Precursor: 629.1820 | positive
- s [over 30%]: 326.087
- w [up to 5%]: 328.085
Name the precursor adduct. [2M+Na]+. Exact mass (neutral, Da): 303.0963. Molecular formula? C13H21NO3S2. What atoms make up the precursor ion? C26H42N2NaO6S4+. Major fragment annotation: 326.087 C13H21NNaO3S2+. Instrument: Bruker timsTOF Pro 2. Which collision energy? 60 eV. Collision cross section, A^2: 245.3.
